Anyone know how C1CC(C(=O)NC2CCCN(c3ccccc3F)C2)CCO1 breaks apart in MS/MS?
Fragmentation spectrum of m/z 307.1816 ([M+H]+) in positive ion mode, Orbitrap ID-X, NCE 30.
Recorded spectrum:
| m/z | rel. int. | ion |
|---|---|---|
| 178.1027 | 100 | C11H13FN+ |
| 307.1827 | 20 | C17H24FN2O2+ |
| 196.1333 | 19 | C11H18NO2+ |
| 123.0236 | 6 |  |
